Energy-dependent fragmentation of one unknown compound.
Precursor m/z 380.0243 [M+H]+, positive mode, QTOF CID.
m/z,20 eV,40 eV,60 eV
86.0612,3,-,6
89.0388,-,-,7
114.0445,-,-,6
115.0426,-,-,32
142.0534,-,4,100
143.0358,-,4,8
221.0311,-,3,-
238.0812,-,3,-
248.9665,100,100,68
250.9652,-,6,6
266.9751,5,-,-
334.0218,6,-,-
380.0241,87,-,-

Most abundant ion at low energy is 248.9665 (C10H6BrN2O+); at high energy it is 142.0534 (C9H6N2+).
Q: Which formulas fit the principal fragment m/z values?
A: 248.9665 C10H6BrN2O+, 142.0534 C9H6N2+
Q: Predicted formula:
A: C15H14BrN3O4
Q: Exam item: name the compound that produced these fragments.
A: 4-[1-(3-bromophenyl)-1H-pyrazole-3-carbonyl]morpholine-2-carboxylic acid
Q: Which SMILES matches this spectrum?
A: O=C(O)C1CN(C(=O)c2ccn(-c3cccc(Br)c3)n2)CCO1
